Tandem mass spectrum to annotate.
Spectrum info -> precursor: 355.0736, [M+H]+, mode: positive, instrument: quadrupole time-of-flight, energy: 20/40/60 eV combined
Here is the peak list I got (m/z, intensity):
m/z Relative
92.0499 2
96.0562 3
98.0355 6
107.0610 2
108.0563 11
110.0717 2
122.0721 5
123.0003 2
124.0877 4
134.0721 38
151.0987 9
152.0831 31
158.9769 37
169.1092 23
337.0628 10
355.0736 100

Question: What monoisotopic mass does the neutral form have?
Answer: 354.0650
Question: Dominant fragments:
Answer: 337.0628 C15H15Cl2N4O+; 169.1092 C7H13N4O+; 158.9769 C7H5Cl2+; 134.0721 C7H8N3+; 124.0877 C6H10N3+; 122.0721 C6H8N3+; 108.0563 C5H6N3+; 98.0355 C3H4N3O+
Question: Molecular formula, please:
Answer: C15H16Cl2N4O2
Question: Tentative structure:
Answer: C1CC(CNC(=O)Cc2cccc(Cl)c2Cl)OC1c1ncn[nH]1
